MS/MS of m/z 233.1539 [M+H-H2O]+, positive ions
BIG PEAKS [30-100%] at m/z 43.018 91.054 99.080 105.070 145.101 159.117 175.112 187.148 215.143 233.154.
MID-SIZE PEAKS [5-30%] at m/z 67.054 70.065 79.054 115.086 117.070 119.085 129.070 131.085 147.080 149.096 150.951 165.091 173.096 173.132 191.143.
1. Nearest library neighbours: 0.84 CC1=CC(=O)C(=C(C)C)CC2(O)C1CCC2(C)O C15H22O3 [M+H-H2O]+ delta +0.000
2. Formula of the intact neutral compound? C15H22O3
3. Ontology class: Sesquiterpenoids
4. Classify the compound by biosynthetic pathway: Terpenoids > Sesquiterpenoids > Guaiane sesquiterpenoids
5. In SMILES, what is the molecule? CC1=CC(=O)C(=C(C)C)CC2C(C)(O)CCC12O
6. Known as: Aerugidiol
7. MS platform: Orbitrap ID-X
8. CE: NCE 20/30/60 merged
